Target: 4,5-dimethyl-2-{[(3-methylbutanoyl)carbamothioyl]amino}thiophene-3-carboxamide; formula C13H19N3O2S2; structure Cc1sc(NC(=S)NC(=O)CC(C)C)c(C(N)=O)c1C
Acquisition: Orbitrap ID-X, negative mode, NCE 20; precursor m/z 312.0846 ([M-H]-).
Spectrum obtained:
strong (>30%): 57.975 [CNS-] 169.043 [C7H9N2OS-] 194.039 211.000 [C8H7N2OS2-] 312.084 [C13H18N3O2S2-]
medium (5-30%): 126.038 [C6H8NS-] 135.056 253.101 278.096
weak (<5%): 100.076 [C5H10NO-] 228.026 [C8H10N3OS2-]
